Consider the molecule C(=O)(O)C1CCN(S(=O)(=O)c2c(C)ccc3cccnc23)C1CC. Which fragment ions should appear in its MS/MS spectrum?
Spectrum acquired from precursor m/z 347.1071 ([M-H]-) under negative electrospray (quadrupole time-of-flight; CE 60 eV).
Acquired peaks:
strong (>30%): 142.066
medium (5-30%): 188.017 160.022 158.062 128.050 64.971
weak (<5%): 206.028 157.078 144.045 91.982 63.964
